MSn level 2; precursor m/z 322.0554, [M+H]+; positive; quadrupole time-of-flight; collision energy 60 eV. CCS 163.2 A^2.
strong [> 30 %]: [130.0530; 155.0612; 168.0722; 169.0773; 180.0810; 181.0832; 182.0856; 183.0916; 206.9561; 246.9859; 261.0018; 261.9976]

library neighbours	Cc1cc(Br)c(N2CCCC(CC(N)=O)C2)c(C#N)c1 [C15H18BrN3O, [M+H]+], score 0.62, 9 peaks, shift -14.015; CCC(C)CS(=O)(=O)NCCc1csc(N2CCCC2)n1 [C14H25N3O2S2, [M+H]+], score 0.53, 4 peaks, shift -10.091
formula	C14H16BrN3O
fragments	182.0856 C12H10N2+; 180.0810 C13H10N+; 155.0612 C10H7N2+
rdbe	8
smiles	N#Cc1cc(Br)ccc1N1CCCC(CC(N)=O)C1
